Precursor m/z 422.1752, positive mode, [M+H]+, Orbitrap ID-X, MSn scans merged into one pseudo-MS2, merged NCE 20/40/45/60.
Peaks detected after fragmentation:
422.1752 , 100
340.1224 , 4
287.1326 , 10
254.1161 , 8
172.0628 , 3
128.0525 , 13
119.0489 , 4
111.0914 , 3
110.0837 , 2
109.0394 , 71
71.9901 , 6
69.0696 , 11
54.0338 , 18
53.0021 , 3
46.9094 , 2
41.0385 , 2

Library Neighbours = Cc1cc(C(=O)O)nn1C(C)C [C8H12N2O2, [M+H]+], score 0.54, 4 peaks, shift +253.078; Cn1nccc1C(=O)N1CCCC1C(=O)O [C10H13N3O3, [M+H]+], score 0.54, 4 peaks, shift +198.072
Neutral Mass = 421.1685
Formula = C21H23N7OS
Fragments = 109.0394 C5H5N2O+, 69.0696 C5H9+, 54.0338 C3H4N+
Smiles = Cc1cccc(-c2nc3sc(N4CCCCC4)nn3c2NC(=O)c2ccnn2C)c1
